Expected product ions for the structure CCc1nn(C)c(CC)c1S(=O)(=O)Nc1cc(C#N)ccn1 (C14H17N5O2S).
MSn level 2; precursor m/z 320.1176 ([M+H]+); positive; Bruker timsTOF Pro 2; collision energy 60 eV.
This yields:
30-100%: 70.065, 109.076 [C6H9N2+], 121.077 [C7H9N2+], 122.084 [C7H10N2+], 137.108 [C8H13N2+]
5-30%: 68.049, 77.038, 80.051 [C5H6N+], 82.066, 83.062, 95.060 [C5H7N2+], 107.061 [C6H7N2+], 111.094 [C6H11N2+], 123.093 [C7H11N2+], 135.092 [C8H11N2+], 139.124 [C8H15N2+]
